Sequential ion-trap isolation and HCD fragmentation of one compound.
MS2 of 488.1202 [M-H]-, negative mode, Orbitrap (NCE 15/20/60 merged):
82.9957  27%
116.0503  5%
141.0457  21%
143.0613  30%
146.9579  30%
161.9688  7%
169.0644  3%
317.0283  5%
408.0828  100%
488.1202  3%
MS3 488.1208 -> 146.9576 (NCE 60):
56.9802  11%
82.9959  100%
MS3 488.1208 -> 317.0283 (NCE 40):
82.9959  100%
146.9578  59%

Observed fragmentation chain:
C25H22N5O2S2- -(C21H19N5)-> C4H3O2S2-
C25H22N5O2S2- -(C11H11N2)-> C14H11N3O2S2-
{"formula": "C25H23N5O2S2", "smiles": "N#Cc1ccc2c(c1)CN(S(=O)(=O)c1cccs1)C(Cc1ccccc1)CN2Cc1cnc[nH]1"}
